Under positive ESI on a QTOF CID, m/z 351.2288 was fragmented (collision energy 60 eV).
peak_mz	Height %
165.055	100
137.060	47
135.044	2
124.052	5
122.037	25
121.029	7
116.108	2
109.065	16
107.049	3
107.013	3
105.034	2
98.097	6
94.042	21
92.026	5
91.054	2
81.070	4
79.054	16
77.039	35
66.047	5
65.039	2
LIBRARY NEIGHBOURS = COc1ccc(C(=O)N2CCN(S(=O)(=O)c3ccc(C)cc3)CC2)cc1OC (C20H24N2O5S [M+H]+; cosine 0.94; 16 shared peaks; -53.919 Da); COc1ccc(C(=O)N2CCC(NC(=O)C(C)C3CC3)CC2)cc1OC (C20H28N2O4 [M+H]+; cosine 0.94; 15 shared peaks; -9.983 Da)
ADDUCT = [M+H]+
NEUTRAL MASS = 350.2206
FORMULA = C19H30N2O4
FRAGMENTS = 165.055 C9H9O3+; 137.060 C8H9O2+; 122.037 C7H6O2+; 94.042 C6H6O+; 77.039 C6H5+
SMILES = COc1ccc(C(=O)NCC(C)(C)N2CC(C)OC(C)C2)cc1OC
NAME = N-[2-(2,6-dimethylmorpholin-4-yl)-2-methylpropyl]-3,4-dimethoxybenzamide
